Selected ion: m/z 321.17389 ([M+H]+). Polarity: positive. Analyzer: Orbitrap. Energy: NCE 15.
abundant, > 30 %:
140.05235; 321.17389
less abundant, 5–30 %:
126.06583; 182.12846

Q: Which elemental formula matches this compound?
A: C16H24N4OS
Q: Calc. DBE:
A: 7
Q: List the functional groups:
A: amide, pyrazole, thiazole
Q: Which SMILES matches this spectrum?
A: Cc1csc(C(C)(C)NC(=O)c2cc(C)n(C(C)(C)C)n2)n1
